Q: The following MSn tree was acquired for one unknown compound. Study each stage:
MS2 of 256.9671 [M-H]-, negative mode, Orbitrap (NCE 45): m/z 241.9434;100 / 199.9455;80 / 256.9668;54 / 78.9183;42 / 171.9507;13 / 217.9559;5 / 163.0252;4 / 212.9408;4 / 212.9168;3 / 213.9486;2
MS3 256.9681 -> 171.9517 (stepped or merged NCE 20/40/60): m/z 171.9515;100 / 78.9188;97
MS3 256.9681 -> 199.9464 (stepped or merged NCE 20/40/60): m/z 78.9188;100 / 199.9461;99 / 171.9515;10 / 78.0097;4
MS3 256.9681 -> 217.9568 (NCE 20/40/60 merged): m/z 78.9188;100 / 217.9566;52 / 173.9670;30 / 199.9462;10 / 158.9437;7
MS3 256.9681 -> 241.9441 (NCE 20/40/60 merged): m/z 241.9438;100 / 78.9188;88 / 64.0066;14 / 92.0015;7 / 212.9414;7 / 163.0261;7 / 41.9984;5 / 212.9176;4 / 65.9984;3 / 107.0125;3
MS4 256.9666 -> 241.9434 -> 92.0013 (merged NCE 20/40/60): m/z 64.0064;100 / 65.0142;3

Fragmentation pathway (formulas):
C7H6BrN4O2- -(C2HN)-> C5H5BrN3O2-
C7H6BrN4O2- -(CH3)-> C6H3BrN4O2-
{"formula": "C7H7BrN4O2", "class": "Purines and purine derivatives", "smiles": "Cn1c(=O)c2[nH]c(Br)nc2n(C)c1=O", "name": "8-Bromotheophylline"}
